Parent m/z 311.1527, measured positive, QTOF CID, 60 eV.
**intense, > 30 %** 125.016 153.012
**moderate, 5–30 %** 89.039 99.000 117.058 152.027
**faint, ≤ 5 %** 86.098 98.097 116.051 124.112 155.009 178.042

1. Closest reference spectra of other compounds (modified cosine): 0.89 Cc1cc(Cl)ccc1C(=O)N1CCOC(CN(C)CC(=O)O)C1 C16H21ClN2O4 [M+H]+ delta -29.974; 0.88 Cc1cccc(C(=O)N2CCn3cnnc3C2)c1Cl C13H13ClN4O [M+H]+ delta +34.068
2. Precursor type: [M+H]+
3. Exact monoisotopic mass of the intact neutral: 310.1448
4. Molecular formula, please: C16H23ClN2O2
5. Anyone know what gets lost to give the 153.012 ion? C8H18N2O
6. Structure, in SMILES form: Cc1cc(Cl)ccc1C(=O)NC(CO)CN1CCCCC1
